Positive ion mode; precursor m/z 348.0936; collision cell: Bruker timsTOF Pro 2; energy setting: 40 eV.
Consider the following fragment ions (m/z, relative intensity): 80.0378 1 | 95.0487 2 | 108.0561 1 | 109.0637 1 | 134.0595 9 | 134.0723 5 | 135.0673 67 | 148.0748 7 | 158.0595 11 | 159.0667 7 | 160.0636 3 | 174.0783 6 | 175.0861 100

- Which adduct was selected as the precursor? [M+H]+
- Neutral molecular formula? C15H14FN5O2S
- Any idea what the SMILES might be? Cc1cccc(F)c1S(=O)(=O)Nc1cc(C)nn1-c1ncccn1
